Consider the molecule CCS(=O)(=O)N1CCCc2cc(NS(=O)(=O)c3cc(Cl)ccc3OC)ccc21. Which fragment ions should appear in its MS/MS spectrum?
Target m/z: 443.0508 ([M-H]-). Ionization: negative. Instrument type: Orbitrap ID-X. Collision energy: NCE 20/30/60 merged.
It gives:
{"mz_values": [63.9619,64.9697,93.0010,144.0686,145.0764,269.0478,270.0555,349.0413],
 "intensity_values": [496,32,743,84,110,106,105,1000],
 "annotation": ["O2S-","HO2S-","C2H5O2S-","C9H8N2-","C9H9N2-","","","C16H14ClN2O3S-"]}
